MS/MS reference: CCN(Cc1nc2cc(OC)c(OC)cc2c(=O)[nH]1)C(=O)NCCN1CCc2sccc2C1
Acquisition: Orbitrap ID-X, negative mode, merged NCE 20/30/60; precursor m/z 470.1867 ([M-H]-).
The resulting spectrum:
S (above 30% of base peak): 262.1194 [C13H16N3O3-]	232.0722 [C11H10N3O3-]	247.0958 | M (5-30%): 204.0535	204.0773 | W (below 5%): 246.0880 [C12H12N3O3-]	189.0300 [C9H5N2O3-]
